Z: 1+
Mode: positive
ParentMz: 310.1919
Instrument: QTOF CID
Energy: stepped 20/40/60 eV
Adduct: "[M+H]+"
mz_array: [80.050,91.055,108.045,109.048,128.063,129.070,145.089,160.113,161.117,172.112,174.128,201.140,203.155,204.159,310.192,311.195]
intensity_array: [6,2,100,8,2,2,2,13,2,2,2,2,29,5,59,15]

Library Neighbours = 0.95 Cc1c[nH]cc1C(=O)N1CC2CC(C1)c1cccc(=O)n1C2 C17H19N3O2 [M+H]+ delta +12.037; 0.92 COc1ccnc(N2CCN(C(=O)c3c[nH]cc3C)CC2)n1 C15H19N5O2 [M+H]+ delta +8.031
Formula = C19H23N3O
Fragments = 203.155 C13H19N2+; 160.113 C11H14N+; 108.045 C6H6NO+; 80.050 C5H6N+
Groups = amide, tertiary amine, benzene ring, pyrrolidine
Smiles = Cc1[nH]ccc1C(=O)N1CC2CN(C)C(c3ccccc3)C2C1
